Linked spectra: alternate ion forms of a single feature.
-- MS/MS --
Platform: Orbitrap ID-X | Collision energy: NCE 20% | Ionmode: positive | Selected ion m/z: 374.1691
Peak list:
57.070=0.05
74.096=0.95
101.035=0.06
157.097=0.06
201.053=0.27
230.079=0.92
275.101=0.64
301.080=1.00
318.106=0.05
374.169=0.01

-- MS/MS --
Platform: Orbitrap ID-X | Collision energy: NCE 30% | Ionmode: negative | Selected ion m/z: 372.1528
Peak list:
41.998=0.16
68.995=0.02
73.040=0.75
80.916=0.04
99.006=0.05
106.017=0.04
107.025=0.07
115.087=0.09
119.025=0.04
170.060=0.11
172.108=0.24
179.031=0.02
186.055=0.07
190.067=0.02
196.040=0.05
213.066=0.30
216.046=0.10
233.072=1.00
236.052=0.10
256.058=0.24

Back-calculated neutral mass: 373.1618 from 374.1691 as [M+H]+; 373.1601 from 372.1528 as [M-H]-.
Formula: C17H22F3N3O3
Fragments: from the [M-H]- precursor, 213.066 C12H9N2O2-; 172.108 C7H14N3O2-; 170.060 C11H8NO-; 73.040 C2H5N2O-; 41.998 CNO-
Smiles: CC(C)(C)NC(=O)NC(=O)CNC1Cc2ccccc2OC1C(F)(F)F
